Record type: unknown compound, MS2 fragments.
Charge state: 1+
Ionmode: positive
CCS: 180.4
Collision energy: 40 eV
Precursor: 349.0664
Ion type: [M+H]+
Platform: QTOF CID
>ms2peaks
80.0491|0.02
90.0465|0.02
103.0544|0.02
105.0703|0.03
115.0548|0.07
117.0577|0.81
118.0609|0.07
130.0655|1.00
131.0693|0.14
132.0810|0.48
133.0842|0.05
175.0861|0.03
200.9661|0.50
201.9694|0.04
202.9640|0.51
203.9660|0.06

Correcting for [M+H]+, the parent compound comes out at 349.0664 - 1.0073 = 348.0591 Da.
Allowing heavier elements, C15H17BrN4O fits at +1.6 ppm (RDBE 9).
Assign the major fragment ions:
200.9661 C6H6BrN2O+, loss of C9H12N2
132.0810 C9H10N+, loss of C6H8BrN3O
130.0655 C9H8N+, loss of C6H10BrN3O
117.0577 C8H7N+, loss of C7H11BrN3O
115.0548 C9H7+, loss of C6H11BrN4O
Substructure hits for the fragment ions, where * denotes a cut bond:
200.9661 *C(=O)c1nn(C)c(C)c1Br
132.0810 *C(c1cccnc1)C1CC1
130.0655 *C(c1cccnc1)C1CC1
Identified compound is 4-bromo-N-[cyclopropyl(pyridin-3-yl)methyl]-1,5-dimethyl-1H-pyrazole-3-carboxamide; C15H17BrN4O; Cc1c(Br)c(C(=O)NC(c2cccnc2)C2CC2)nn1C
